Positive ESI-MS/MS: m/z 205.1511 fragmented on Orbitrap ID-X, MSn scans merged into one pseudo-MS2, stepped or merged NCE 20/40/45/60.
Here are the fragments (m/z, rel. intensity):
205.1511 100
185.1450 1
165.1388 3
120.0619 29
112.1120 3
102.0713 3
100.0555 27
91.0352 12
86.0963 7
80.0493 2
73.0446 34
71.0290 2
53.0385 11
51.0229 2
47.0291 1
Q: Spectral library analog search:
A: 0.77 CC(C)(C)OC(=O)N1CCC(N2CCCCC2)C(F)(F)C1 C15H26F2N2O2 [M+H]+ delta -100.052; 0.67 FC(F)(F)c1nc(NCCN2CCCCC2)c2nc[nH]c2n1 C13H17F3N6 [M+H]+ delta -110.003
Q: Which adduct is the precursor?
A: [M+H]+
Q: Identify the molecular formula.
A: C10H18F2N2
Q: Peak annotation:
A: 120.0619 C5H8F2N+; 112.1120 C7H14N+; 102.0713 C5H9FN+; 100.0555 C5H7FN+; 91.0352 C4H5F2+; 86.0963 C5H12N+; 73.0446 C4H6F+; 53.0385 C4H5+
Q: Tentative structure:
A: FC1(F)CNCCC1N1CCCCC1
Q: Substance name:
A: 3',3'-Difluoro-1,4'-bipiperidine
